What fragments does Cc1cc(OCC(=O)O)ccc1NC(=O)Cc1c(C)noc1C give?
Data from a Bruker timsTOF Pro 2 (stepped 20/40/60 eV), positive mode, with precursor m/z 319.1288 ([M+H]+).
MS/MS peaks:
93.058 <10> C6H7N+
110.061 <10> C6H8NO+
112.076 <5> C6H10NO+
121.053 <4> C7H7NO+
122.061 <10> C7H8NO+
123.068 <4> C7H9NO+
124.076 <3> C7H10NO+
180.066 <22> C9H10NO3+
273.123 <5> C15H17N2O3+
277.118 <2> C14H17N2O4+
319.130 <100> C16H19N2O5+
